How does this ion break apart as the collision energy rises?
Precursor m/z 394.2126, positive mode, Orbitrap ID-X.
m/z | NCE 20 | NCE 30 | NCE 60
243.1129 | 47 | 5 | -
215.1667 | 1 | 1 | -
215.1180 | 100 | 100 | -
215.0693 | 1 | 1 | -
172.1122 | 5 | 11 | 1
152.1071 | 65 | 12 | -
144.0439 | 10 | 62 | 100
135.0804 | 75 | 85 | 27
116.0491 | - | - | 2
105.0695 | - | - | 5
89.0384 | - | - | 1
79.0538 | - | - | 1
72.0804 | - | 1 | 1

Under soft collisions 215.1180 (C13H15N2O+) leads; under hard collisions 144.0439 (C9H6NO+) leads.
- Precursor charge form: [M+H]+
- Fragment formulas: 243.1129 C14H15N2O2+, 215.1180 C13H15N2O+, 172.1122 C12H14N+, 152.1071 C9H14NO+, 144.0439 C9H6NO+, 135.0804 C9H11O+
- Anyone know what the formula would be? C23H27N3O3
- 2D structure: COc1ccc(CCNC(=O)C(NC(=O)c2cc3ccccc3[nH]2)C(C)C)cc1
- Name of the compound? EiM08-08651
